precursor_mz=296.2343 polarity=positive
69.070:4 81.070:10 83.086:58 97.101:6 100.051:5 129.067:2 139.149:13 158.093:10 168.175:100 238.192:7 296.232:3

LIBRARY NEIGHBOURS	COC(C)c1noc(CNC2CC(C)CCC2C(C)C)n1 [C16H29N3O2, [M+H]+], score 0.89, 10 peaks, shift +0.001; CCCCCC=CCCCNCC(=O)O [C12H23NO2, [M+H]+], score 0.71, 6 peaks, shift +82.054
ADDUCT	[M+H]+
NEUTRAL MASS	295.2260
FORMULA	C16H29N3O2
SMILES	COC(C)c1noc(CNC2CCCCC2C(C)(C)C)n1
INSTRUMENT	Bruker timsTOF Pro 2
COLLISION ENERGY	stepped 20/40/60 eV
CCS	174.4
